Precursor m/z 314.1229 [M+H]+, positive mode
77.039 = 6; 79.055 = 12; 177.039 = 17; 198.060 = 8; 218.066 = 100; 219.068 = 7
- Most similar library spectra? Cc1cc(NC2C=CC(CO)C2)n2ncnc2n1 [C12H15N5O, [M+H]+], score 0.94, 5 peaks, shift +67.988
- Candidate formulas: C14H19NO7 (-1.7 ppm), C10H15F4N5O2 (-1.8 ppm), C13H14F3N5O (+1.8 ppm), C11H19F3N3O2P (-3.4 ppm); 37 CHNOPSFCl formulas within 10 ppm
- Top-ranked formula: C13H14F3N5O
- Functional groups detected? alcohol, pyrimidine, trifluoromethyl
- Write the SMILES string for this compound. Cc1cc(NC2C=CC(CO)C2)n2nc(C(F)(F)F)nc2n1
- Instrument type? Bruker timsTOF Pro 2
- Collision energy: 40 eV
- Collision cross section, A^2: 169.1
